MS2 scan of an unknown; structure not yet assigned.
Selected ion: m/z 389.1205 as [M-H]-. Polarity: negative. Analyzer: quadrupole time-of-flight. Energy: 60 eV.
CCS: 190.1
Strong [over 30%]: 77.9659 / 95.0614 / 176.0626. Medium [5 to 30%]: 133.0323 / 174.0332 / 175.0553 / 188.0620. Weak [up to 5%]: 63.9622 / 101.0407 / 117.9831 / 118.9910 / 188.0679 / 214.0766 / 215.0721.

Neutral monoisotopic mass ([M-H]-): 389.1205 + 1.0073 = 390.1278 Da
Elemental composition C17H19FN6O2S (+0.9 ppm, RDBE 11), picked from 150 formulas within 10 ppm.
Consistent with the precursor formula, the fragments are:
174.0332 C5H8N3O2S-, loss of C12H10FN3
95.0614 C5H7N2-, loss of C12H11FN4O2S
77.9659 NO2S-, loss of C17H18FN5
63.9622 O2S-, loss of C17H18FN6
Candidate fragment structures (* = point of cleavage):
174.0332 *NS(=O)(=O)c1cnn(CC)c1
95.0614 *c1cnn(CC)c1
77.9659 *NS(*)(=O)=O
Note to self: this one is CCn1cc(S(=O)(=O)NC2CCc3nnc(-c4ccc(F)cc4)n3C2)cn1, C17H19FN6O2S.
Caveat: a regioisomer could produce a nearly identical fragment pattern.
